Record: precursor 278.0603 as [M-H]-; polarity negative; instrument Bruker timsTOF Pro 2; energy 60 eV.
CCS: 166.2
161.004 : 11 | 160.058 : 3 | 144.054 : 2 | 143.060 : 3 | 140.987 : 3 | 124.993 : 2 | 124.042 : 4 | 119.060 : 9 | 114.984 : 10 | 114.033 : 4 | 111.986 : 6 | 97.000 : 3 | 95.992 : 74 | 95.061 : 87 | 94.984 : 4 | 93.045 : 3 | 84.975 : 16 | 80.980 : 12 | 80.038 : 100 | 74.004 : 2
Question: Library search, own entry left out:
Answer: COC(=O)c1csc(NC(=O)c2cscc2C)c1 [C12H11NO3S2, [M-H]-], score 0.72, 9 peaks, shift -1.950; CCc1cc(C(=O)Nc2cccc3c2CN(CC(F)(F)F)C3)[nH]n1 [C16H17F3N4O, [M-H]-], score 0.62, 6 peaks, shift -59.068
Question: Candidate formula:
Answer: C12H13N3O3S
Question: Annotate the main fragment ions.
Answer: 95.992 C4H2NS-, 95.061 C5H7N2-, 80.038 C4H4N2-
Question: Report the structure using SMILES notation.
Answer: CCc1cc(C(=O)Nc2cc(C(=O)OC)cs2)[nH]n1
